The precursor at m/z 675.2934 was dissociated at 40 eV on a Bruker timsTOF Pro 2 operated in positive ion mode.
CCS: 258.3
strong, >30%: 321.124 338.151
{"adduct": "[2M+H]+", "neutral_mass": "337.1426", "formula": "C19H19N3O3", "groups": "amide; benzene ring; pyridine", "smiles": "NC(=O)c1cccc(Oc2ccc(NC(=O)C3CC3C3CC3)cn2)c1"}
